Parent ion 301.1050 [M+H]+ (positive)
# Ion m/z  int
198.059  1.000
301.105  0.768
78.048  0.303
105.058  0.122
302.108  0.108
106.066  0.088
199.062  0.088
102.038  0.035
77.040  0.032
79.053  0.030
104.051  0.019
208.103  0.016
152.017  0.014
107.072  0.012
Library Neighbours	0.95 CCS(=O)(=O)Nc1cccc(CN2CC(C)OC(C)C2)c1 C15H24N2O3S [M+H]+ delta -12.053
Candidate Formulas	C15H15F3O3 (+1.3 ppm), C13H20N2O2S2 (+3.7 ppm), C9H18ClFN4O4 (-7.8 ppm); 49 CHNOPSFCl formulas within 10 ppm
Formula	C13H20N2O2S2
Fragments	198.059 C9H12NO2S+, 106.066 C7H8N+, 105.058 C7H7N+, 102.038 C4H8NS+, 78.048 C6H6+
Diagnostic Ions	77.040 = phenyl
Smiles	CCS(=O)(=O)Nc1cccc(CN2CCSCC2)c1
Name	N-{3-[(thiomorpholin-4-yl)methyl]phenyl}ethane-1-sulfonamide
Instrument	Bruker timsTOF Pro 2
Collision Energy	stepped 20/40/60 eV
